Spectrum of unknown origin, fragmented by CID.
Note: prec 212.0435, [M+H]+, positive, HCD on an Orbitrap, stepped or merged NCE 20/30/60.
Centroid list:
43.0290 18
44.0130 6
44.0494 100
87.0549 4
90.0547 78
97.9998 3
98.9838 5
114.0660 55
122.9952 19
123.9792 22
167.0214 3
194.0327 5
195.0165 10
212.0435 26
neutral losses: H3N (ammonia) to 195.0165, H2O (water) to 194.0327, H3O4P (phosphoric acid) to 114.0660
formula: C4H10N3O5P
smiles: CN(CC(=O)O)C(N)=NP(=O)(O)O
name: Phosphocreatine
